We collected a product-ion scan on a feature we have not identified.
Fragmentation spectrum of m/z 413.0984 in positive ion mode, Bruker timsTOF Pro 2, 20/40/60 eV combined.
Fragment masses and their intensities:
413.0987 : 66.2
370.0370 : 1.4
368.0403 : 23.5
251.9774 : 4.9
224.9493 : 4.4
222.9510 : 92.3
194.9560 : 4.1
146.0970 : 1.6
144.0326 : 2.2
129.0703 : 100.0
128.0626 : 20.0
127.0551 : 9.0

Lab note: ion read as [M+H]+, so M = 413.0984 - 1.0073 = 412.0911 Da.
Elemental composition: C20H21BrN4O, +3.0 ppm, RDBE 12.
MS2 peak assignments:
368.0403 C18H15BrN3O+, loss of dimethylamine or ethylamine (C2H7N)
251.9774 C9H7BrN3O+, loss of C11H15N
222.9510 C8H4BrN2O+, loss of C12H18N2
194.9560 C7H4BrN2+, loss of C13H18N2O
129.0703 C10H9+, loss of C10H13BrN4O
128.0626 C10H8+, loss of C10H14BrN4O
127.0551 C10H7+, loss of C10H15BrN4O
In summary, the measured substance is CN(C)C1(CNC(=O)c2c[nH]c3ncc(Br)cc23)Cc2ccccc2C1, of composition C20H21BrN4O.
